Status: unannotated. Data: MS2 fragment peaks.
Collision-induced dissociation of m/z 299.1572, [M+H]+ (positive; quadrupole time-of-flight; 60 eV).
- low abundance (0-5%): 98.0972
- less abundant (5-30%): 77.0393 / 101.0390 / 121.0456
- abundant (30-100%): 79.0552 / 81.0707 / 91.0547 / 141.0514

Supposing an [M+H]+ ion, M works out to 299.1572 - 1.0073 = 298.1499 Da.
Of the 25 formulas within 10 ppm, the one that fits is C15H20F2N2O2 (+2.1 ppm, RDBE 6).
With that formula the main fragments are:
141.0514 C8H7F2+, loss of C7H14N2O2
101.0390 C8H5+, loss of C7H16F2N2O2
98.0972 C6H12N+, loss of C9H9F2NO2
91.0547 C7H7+, loss of C8H14F2N2O2; benzyl/tropylium
81.0707 C6H9+, loss of C9H12F2N2O2
Annotation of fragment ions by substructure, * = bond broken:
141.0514 *Cc1ccc(C(F)F)cc1
98.0972 *NCC1CCC(*)C1
91.0547 *Cc1ccc(*)cc1
81.0707 *CC1CCC(*)C1
Spectrum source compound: O=C(NCc1ccc(C(F)F)cc1)NCC1CCC(O)C1, C15H20F2N2O2.
